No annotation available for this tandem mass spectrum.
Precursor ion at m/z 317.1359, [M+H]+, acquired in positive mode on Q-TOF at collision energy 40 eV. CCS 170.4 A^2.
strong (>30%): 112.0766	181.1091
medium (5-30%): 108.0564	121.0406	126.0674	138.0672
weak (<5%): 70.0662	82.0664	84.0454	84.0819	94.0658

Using [M+H]+, the arithmetic 317.1359 - 1.0073 gives 316.1286 Da for M.
49 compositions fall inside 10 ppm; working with C14H16N6O3 (+0.7 ppm; RDBE 10).
Fragment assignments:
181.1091 C8H13N4O+, loss of C6H4N2O2
138.0672 C6H8N3O+, loss of C8H9N3O2
126.0674 C5H8N3O+, loss of C9H9N3O2
121.0406 C6H5N2O+, loss of C8H12N4O2
112.0766 C6H10NO+, loss of C8H7N5O2
108.0564 C5H6N3+, loss of C9H11N3O3
84.0819 C5H10N+, loss of C9H7N5O3
82.0664 C5H8N+, loss of C9H9N5O3
In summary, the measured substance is C(C1CN(Cc2nc(-c3ccoc3)no2)CCO1)n1cncn1, of composition C14H16N6O3.
